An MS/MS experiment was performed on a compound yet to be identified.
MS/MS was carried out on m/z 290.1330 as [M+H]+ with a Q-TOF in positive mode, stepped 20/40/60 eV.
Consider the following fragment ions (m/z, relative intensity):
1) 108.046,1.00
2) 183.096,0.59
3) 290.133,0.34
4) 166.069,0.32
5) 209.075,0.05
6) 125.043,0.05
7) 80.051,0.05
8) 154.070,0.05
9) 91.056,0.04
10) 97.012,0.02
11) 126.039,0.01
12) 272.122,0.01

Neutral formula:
C15H19N3OS
Propose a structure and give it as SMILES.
Cc1[nH]ccc1C(=O)NCC1CCCc2sc(C)nc21
